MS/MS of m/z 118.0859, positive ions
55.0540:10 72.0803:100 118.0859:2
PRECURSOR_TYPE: [M+H]+. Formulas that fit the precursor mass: C5H11NO2 (-3.0 ppm). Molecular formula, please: C5H11NO2. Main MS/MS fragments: 72.0803 C4H10N+; 55.0540 C4H7+. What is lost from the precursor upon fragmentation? CH2O2 (formic acid (or H2O + CO)) to 72.0803. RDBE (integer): 1. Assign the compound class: Carboxylic acids and derivatives / Amino acids, peptides, and analogues. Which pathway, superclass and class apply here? Amino acids and Peptides > Small peptides. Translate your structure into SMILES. CC(C)C(N)C(=O)O. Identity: L-valine. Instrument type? Orbitrap ID-X. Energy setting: NCE 20.
